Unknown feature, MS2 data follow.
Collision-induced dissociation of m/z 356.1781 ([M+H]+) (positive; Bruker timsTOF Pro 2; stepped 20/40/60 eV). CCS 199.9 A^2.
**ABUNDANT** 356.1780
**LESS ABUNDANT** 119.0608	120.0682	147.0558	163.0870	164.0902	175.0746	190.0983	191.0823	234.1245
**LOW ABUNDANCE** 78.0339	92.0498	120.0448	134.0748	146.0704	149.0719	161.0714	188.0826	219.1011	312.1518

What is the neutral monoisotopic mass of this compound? 355.1696. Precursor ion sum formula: C20H23FN3O2+. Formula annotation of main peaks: 312.1518 C18H19FN3O+, 234.1245 C12H16N3O2+, 191.0823 C10H11N2O2+, 163.0870 C9H11N2O+, 147.0558 C8H7N2O+, 120.0682 C7H8N2+, 120.0448 C7H6NO+, 119.0608 C7H7N2+. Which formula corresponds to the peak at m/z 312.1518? C18H19FN3O+. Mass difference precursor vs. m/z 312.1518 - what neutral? C2H4O. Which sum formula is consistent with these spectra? C20H22FN3O2. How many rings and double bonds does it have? 11. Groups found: amide; aniline nitrogen; benzene ring; pyridine; morpholine; aryl fluoride. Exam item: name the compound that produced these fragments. 6-(morpholin-4-yl)-N-[(1r,3r)-3-(2-fluorophenyl)cyclobutyl]pyridine-3-carboxamide. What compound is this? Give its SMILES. O=C(NC1CC(c2ccccc2F)C1)c1ccc(N2CCOCC2)nc1.
